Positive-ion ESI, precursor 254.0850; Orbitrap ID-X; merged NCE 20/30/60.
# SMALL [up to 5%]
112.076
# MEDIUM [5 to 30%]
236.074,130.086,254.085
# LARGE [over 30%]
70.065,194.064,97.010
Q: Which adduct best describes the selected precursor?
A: [M+H]+
Q: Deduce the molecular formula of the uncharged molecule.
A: C12H15NO3S
Q: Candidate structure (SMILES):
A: C(C(=O)O)C1CCCN1C(=O)Cc1ccsc1
